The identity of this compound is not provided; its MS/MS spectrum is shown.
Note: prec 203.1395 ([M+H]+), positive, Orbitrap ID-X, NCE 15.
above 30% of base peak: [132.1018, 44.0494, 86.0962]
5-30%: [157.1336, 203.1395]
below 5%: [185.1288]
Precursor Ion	C9H19N2O3+
Formula	C9H18N2O3
Rdbe	2
Class	Organic acids and derivatives > Carboxylic acids and derivatives > Amino acids, peptides, and analogues
Smiles	CC(C)CC(NC(=O)C(C)N)C(=O)O
Name	l-alanyl-l-leucine
Reported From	Streptomyces chrestomyceticus, Panax ginseng
